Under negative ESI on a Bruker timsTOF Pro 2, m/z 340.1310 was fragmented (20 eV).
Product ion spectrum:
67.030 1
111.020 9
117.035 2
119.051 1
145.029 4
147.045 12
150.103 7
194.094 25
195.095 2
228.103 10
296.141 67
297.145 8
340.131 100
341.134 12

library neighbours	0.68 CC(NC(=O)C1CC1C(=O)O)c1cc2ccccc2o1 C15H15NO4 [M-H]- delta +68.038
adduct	[M-H]-
neutral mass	341.1376
candidate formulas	C18H19N3O4 (+2.1 ppm), C10H24ClN7O2S (-5.3 ppm), C13H28ClN3OS2 (+6.0 ppm); 55 CHNOPSFCl formulas within 10 ppm
formula	C18H19N3O4
precursor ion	C18H18N3O4-
fragments	296.141 C17H18N3O2-, 194.094 C9H12N3O2-, 147.045 C9H7O2-
groups	carboxylic acid; amide; benzene ring; piperidine; pyrazole
smiles	O=C(O)c1cnn(C2CCN(C(=O)C3COc4ccccc43)CC2)c1
